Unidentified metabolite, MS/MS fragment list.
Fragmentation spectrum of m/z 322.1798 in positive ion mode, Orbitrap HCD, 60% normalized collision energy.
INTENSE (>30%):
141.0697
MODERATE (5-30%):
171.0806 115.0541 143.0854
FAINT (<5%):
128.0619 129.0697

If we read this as [M+H]+, the neutral should be 322.1798 - 1.0073 = 321.1725 Da.
Mass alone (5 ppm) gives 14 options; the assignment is C21H23NO2, error -1.1 ppm, RDBE 11.
Key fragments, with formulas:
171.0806 C12H11O+, loss of C9H13NO
143.0854 C11H11+, loss of C10H13NO2
141.0697 C11H9+, loss of C10H15NO2
128.0619 C10H8+, loss of C11H16NO2
115.0541 C9H7+, loss of C12H17NO2
Cleavage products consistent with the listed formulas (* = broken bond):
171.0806 *Cc1c(OC)ccc2ccccc12
143.0854 *Cc1c(*)ccc2ccccc12
141.0697 *Cc1c(*)ccc2ccccc12
128.0619 *c1ccc2ccccc2c1*
The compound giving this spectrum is N-[(2-methoxynaphthalen-1-yl)methyl]-2-(4-methoxyphenyl)ethanamine, C21H23NO2, SMILES COc1ccc(CCNCc2c(OC)ccc3ccccc23)cc1.
